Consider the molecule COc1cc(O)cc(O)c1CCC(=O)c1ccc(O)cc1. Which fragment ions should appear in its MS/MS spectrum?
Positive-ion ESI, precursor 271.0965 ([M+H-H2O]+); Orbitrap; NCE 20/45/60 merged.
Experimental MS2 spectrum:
```
271.0965 / 1.00 (C16H15O4+);
153.0542 / 0.41 (C8H9O3+);
119.0487 / 0.32 (C8H7O+);
131.0487 / 0.26 (C9H7O+);
91.0538 / 0.15 (C7H7+);
107.0487 / 0.13 (C7H7O+);
95.0487 / 0.08 (C6H7O+)
```
